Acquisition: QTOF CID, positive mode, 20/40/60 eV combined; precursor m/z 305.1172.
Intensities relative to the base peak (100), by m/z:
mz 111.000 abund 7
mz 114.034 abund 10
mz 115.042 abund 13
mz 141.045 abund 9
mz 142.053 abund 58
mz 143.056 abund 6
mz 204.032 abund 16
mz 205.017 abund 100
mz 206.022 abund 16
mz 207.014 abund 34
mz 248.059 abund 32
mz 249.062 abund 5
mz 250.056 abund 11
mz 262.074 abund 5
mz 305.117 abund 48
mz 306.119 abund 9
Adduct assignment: [M+H]+. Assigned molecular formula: C15H17ClN4O. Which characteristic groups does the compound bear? amide, secondary amine, benzene ring, piperazine, pyrazole, aryl chloride. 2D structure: CC1CNCCN1C(=O)c1ccn(-c2ccccc2Cl)n1.
